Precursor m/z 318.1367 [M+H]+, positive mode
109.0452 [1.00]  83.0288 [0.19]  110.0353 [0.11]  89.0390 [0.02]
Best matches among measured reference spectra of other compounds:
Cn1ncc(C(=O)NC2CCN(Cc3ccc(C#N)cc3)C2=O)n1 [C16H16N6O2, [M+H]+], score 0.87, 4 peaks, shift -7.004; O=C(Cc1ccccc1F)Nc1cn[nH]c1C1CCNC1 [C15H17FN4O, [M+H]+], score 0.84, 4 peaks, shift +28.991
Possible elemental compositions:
C14H23NO5S (-0.9 ppm), C9H24ClN5O3S (+1.8 ppm), C15H16FN5O2 (+2.0 ppm); 43 CHNOPSFCl formulas within 10 ppm
Formula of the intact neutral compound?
C15H16FN5O2
Peak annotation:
110.0353 C4H4N3O+; 109.0452 C7H6F+
Groups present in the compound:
amide, lactam, benzene ring, aryl fluoride
What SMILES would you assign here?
Cn1ncc(C(=O)NC2CCN(Cc3ccc(F)cc3)C2=O)n1
MS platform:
Bruker timsTOF Pro 2
Collision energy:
60 eV
Collision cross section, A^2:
174.9
